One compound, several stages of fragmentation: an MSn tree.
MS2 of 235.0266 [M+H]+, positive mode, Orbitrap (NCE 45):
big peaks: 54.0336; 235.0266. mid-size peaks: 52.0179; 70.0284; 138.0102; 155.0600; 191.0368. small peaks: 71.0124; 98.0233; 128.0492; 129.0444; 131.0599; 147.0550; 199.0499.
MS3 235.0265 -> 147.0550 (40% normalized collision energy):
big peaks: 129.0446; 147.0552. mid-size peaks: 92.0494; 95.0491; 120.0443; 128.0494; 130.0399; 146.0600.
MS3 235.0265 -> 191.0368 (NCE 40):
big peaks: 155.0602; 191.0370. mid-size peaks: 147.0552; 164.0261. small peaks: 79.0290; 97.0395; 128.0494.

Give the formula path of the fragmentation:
C11H8ClN2O2+ -(CO2)-> C10H8ClN2+
Neutral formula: C11H7ClN2O2
Best-matching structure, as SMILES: OC(=O)c1cnc(-c2ccccc2Cl)nc1
Proper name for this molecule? 2-(2-CHLOROPHENYL)PYRIMIDINE-5-CARBOXYLIC ACID
